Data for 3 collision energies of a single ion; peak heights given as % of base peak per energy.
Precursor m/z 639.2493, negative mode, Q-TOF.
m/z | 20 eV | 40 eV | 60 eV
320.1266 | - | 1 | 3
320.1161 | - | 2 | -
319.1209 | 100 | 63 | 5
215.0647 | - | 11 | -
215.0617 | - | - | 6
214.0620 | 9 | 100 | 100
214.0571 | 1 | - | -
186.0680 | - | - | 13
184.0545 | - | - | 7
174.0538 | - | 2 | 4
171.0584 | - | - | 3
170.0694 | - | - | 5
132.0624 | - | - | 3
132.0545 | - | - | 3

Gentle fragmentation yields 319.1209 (C18H15N4O2-) as the main ion, while stronger fragmentation makes 214.0620 (C11H8N3O2-) the main ion.
1. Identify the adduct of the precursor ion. [2M-H]-
2. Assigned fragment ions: 319.1209 C18H15N4O2-, 214.0620 C11H8N3O2-, 186.0680 C10H8N3O-
3. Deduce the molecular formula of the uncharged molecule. C18H16N4O2
4. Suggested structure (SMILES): O=C(Nc1ccc2c[nH]nc2c1)C1CC(=O)N(c2ccccc2)C1
